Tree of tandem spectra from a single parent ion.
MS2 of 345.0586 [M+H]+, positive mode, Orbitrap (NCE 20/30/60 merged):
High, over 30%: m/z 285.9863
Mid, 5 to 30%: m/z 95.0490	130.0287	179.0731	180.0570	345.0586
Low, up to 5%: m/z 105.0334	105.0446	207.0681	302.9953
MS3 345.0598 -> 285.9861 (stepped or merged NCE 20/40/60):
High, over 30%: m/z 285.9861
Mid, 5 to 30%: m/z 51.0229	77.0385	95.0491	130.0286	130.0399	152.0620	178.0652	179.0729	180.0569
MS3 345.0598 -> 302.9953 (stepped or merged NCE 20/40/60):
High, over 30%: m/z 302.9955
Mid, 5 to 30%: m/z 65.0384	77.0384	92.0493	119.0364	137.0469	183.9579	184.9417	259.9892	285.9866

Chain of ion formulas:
C17H18BrN2O+ -(C3H9N)-> C14H9BrNO+
Question: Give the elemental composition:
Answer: C17H17BrN2O
Question: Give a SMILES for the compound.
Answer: CCCN1C(=O)c2ccccc2NC1c1ccc(Br)cc1
